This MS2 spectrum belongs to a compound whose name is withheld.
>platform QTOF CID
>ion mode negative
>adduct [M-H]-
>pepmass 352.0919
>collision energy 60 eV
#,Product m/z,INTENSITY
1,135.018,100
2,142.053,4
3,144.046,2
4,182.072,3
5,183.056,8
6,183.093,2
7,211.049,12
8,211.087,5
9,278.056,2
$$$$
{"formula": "C16H14F3N3O3", "groups": "carboxylic acid, amide, benzene ring, pyrrolidine, pyrazole, trifluoromethyl", "smiles": "O=C(O)C1CCCN1C(=O)c1ccc(-n2ccc(C(F)(F)F)n2)cc1", "name": "1-{4-[3-(trifluoromethyl)-1H-pyrazol-1-yl]benzoyl}pyrrolidine-2-carboxylic acid"}
